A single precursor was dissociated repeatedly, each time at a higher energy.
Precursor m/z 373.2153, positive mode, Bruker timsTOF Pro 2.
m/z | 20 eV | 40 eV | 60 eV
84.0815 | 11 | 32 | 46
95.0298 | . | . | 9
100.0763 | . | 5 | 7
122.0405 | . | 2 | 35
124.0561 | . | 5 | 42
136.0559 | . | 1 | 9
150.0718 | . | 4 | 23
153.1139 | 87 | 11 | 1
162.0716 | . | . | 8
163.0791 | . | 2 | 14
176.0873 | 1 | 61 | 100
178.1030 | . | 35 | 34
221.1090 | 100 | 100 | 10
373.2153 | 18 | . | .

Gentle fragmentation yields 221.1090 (C12H14FN2O+) as the main ion, while stronger fragmentation makes 176.0873 (C11H11FN+) the main ion.
- What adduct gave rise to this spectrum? [M+H]+
- Assign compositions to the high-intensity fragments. 221.1090 C12H14FN2O+, 178.1030 C11H13FN+, 176.0873 C11H11FN+, 163.0791 C10H10FN+, 153.1139 C7H13N4+, 150.0718 C9H9FN+, 124.0561 C7H7FN+, 122.0405 C7H5FN+
- Based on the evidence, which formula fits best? C19H25FN6O
- Top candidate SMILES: O=C(NCC1CCN(c2ccc(F)cc2)C1)N1CCCC1Cn1cncn1
